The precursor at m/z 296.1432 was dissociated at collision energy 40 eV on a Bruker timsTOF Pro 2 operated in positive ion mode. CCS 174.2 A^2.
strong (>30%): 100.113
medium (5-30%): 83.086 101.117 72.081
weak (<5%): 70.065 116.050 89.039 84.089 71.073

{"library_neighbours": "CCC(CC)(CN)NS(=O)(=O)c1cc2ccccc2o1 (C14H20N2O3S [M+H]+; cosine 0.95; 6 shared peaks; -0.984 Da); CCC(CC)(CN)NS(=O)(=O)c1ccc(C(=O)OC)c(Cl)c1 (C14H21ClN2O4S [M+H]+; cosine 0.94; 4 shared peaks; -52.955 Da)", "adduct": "[M+H]+", "candidate_formulas": "C12H15F2N7 (+0.8 ppm), C14H21N3O2S (+1.6 ppm), C13H26ClNO2S (-4.6 ppm), C14H18FN3O3 (+9.2 ppm), C11H23Cl2N5 (+9.7 ppm); 24 CHNOPSFCl formulas within 10 ppm", "formula": "C14H21N3O2S", "groups": "primary amine, nitrile, sulfonamide, benzene ring", "smiles": "CCC(CC)(CN)NS(=O)(=O)c1ccc(C#N)cc1C"}
